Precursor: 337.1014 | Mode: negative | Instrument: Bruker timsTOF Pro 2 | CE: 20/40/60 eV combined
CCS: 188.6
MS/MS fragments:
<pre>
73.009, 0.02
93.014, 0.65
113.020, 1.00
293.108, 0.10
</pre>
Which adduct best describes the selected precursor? [M-H]-
MolecularFormula: C16H16F2N2O4
SMILES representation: O=C(c1c(F)cccc1F)N1CCN(C(=O)C2(C(=O)O)CC2)CC1
